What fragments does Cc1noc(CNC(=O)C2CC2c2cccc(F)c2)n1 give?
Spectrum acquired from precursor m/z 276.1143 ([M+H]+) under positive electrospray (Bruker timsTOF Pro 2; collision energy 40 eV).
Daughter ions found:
173.0514 14%, 163.0557 25%, 162.0481 4%, 145.0452 100%, 135.0609 69%, 133.0452 26%, 125.0392 9%, 115.0548 46%, 109.0453 22%
CCS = 168.8
